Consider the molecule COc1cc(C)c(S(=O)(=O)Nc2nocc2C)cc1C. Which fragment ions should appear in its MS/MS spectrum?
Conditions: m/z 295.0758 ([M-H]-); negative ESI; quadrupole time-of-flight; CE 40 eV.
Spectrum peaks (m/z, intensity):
High at m/z 120.058 / 135.081 / 199.043.
Mid at m/z 136.053 / 184.019.
Low at m/z 63.961 / 146.061 / 168.024.
CCS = 180.0
